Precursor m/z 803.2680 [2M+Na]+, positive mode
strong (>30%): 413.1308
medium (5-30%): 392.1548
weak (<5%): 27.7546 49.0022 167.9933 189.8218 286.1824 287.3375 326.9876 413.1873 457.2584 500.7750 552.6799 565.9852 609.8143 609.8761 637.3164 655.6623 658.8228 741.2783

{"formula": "C20H20F2N2O4", "precursor_ion": "C40H40F4N4NaO8+", "rdbe": "11", "smiles": "CN(C(=O)NCc1cc2c(cc1OC(F)F)OCO2)C1CCc2ccccc21", "name": "1-{[6-(difluoromethoxy)-1,3-dioxaindan-5-yl]methyl}-3-(2,3-dihydro-1H-inden-1-yl)-3-methylurea", "instrument": "Bruker timsTOF Pro 2", "collision_energy": "40 eV", "ccs": "252.3"}
